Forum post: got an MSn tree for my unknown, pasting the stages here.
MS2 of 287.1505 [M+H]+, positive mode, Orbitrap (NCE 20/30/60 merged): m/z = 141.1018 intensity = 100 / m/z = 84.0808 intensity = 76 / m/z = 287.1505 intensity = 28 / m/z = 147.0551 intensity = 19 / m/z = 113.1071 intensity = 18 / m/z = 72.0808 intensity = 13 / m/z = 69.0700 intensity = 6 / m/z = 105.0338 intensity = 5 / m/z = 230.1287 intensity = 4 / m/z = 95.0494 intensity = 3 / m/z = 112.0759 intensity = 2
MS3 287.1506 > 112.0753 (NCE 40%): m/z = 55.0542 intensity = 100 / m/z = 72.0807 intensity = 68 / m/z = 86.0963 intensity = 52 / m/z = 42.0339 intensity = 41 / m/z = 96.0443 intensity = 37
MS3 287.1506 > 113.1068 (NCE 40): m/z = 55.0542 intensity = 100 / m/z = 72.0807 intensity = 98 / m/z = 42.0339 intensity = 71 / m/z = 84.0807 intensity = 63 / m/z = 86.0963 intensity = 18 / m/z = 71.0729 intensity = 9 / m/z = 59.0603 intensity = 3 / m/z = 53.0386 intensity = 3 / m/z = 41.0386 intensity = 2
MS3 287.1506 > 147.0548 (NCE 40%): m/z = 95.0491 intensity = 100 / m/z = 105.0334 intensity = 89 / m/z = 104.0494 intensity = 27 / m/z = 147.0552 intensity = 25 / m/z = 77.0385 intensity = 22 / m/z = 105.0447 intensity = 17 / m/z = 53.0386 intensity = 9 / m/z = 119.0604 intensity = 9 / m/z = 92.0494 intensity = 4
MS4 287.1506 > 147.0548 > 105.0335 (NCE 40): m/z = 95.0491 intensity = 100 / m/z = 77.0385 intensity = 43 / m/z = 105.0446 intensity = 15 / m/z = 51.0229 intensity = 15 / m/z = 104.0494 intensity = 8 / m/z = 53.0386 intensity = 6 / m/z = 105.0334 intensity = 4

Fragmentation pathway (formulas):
C15H19N4O2+ -(C9H9N3O)-> C6H10NO+
C15H19N4O2+ -(C9H6N2O2)-> C6H13N2+
C15H19N4O2+ -(C7H12N2O)-> C8H7N2O+ -(CH2N2)-> C7H5O+
Formula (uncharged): C15H18N4O2. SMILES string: CC1(C)CNC(=O)C1NCc1nnc(-c2ccccc2)o1.
